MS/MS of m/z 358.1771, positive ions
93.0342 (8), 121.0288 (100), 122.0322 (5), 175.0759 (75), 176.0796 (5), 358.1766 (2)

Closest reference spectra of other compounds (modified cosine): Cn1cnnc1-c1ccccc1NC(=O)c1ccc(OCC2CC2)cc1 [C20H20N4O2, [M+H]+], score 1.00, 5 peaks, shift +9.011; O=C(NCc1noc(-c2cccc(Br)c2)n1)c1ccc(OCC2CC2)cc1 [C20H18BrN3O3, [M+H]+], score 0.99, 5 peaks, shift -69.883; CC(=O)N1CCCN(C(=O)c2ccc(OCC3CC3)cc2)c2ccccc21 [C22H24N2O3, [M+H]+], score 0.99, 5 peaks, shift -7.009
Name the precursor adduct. [M+H]+
Formula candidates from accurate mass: C19H29ClFNS (+1.4 ppm), C18H28ClNO4 (-2.4 ppm), C19H23N3O4 (+2.7 ppm), C14H29FNO6P (-5.1 ppm); 53 CHNOPSFCl formulas within 10 ppm
What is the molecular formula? C19H23N3O4
What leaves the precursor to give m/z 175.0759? C8H13N3O2
Translate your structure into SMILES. c1cc(OCC2CC2)ccc1C(=O)N1CC(OC)CC1c1nnc(C)o1
Which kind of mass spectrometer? Bruker timsTOF Pro 2
Which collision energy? 20/40/60 eV combined
CCS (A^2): 192.0
